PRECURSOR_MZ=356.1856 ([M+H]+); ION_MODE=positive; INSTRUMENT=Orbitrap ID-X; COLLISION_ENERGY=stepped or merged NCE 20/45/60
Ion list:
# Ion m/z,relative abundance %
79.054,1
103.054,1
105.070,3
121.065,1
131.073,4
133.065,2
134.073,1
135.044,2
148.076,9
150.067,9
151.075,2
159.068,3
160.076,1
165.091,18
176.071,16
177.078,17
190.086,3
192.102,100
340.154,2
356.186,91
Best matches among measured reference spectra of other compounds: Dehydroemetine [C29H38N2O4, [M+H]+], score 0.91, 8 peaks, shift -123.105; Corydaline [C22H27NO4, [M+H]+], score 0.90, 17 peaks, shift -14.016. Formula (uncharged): C21H25NO4. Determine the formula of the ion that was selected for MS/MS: C21H26NO4+. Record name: Rotundine. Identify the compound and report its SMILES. COc1cc2c(cc1OC)C1Cc3ccc(OC)c(OC)c3CN1CC2. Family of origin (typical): Papaveraceae.
